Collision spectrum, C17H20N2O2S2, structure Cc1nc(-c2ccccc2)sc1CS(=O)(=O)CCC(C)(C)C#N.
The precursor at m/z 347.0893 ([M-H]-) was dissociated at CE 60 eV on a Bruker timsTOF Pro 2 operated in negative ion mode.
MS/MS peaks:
strong (>30%): 173.0307 186.0374
medium (5-30%): 63.9638 146.0198 156.0816 187.0460 188.0529
weak (<5%): 147.0261 186.0425
